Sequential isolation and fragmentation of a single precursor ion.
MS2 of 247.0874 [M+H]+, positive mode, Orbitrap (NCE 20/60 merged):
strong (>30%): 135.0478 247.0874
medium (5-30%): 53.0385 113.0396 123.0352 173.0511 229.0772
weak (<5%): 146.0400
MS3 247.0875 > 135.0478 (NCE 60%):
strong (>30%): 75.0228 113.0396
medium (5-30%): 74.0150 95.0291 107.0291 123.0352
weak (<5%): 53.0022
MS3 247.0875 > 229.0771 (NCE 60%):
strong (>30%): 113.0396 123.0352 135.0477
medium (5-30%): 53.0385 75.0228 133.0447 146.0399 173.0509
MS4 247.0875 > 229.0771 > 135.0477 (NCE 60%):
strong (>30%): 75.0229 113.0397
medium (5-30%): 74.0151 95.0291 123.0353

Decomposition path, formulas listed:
C13H12FN2O2+ -(H2O)-> C13H10FN2O+
Question: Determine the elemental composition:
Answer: C13H11FN2O2
Question: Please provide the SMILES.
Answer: O=C(O)c1nn(-c2cccc(F)c2)c2c1CCC2
